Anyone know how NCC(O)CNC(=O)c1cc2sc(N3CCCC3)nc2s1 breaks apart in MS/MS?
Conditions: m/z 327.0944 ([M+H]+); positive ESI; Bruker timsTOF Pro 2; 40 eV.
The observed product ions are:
- major [above 30% of base peak]: 209.0206 [C9H9N2S2+], 237.0157 [C10H9N2OS2+]
- moderate [5-30%]: 114.0378
